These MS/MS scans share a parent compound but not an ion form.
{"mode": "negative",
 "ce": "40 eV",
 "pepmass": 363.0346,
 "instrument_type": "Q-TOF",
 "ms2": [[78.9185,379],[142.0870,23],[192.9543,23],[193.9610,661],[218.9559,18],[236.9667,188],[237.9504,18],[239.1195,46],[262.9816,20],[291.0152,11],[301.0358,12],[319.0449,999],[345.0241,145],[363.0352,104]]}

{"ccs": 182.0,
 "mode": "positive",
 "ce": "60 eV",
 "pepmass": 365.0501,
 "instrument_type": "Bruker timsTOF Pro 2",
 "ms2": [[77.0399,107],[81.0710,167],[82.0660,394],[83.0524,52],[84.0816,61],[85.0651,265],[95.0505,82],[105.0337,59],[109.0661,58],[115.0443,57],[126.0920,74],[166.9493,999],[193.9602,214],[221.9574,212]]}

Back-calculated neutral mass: 364.0419 from 363.0346 as [M-H]-, 364.0428 from 365.0501 as [M+H]+.
Neutral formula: C16H17BrN2O3. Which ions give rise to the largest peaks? from the [M-H]- precursor, 345.0241 C16H14BrN2O2-; 319.0449 C15H16BrN2O-; 236.9667 C9H6BrN2O-; 193.9610 C8H5BrN-; 78.9185 Br-. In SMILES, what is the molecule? O=C(O)CC1CCN(C(=O)c2cc3cc(Br)ccc3[nH]2)CC1.
